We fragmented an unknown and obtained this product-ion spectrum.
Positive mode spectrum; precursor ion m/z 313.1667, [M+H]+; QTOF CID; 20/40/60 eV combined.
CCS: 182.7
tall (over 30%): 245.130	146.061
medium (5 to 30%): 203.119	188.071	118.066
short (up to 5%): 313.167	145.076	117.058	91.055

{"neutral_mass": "312.1586", "precursor_ion": "C17H21N4O2+", "fragments": "245.130 C14H17N2O2+, 203.119 C12H15N2O+, 188.071 C11H10NO2+, 146.061 C9H8NO+, 118.066 C8H8N+", "diagnostic_ions": "91.055 = benzyl/tropylium", "formula": "C17H20N4O2", "rdbe": "10", "groups": "amide, benzene ring, imidazole", "smiles": "CC(=O)N1CCc2cc(C(=O)NC(C)Cn3ccnc3)ccc21"}
